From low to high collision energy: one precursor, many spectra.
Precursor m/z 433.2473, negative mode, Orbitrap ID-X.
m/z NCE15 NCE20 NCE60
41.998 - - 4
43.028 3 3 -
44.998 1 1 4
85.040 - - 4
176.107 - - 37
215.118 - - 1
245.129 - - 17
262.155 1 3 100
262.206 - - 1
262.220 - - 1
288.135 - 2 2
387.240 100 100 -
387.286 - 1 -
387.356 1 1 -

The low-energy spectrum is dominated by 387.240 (C21H31N4O3-), the high-energy spectrum by 262.155 (C14H20N3O2-).
Q: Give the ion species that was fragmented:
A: [M+HCOO]-
Q: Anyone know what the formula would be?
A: C21H32N4O3
Q: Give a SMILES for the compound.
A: O=C(NCCNC(=O)c1ccc(NC(=O)C(C)(C)C)cc1)NC1CCCCC1
